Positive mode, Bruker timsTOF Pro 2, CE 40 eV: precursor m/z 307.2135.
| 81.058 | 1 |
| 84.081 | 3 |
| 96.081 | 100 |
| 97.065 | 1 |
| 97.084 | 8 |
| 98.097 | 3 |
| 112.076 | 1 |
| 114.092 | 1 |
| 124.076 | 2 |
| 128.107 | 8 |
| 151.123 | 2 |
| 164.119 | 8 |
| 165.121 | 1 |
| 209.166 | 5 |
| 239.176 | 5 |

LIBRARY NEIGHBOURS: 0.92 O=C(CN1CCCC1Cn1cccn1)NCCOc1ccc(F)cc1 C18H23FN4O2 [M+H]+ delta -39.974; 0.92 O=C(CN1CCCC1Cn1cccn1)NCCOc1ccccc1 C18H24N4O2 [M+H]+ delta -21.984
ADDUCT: [M+H]+
NEUTRAL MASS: 306.2056
CANDIDATE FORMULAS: C16H26N4O2 (+2.1 ppm), C15H31ClN2O2 (-3.9 ppm), C11H27ClN8 (+4.9 ppm), C15H30O6 (+6.5 ppm), C11H24F2N8 (-9.7 ppm); 11 CHNOPSFCl formulas within 10 ppm
FORMULA: C16H26N4O2
SMILES: CC1CN(C(=O)CN2CCCC2Cn2cccn2)CC(C)O1
